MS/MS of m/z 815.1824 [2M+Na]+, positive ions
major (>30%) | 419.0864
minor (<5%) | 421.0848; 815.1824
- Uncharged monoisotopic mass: 396.0966
- Molecular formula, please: C21H20N2O2S2
- Any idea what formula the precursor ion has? C42H40N4NaO4S4+
- Instrument: Bruker timsTOF Pro 2
- CE: 20 eV
- Collision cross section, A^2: 273.9
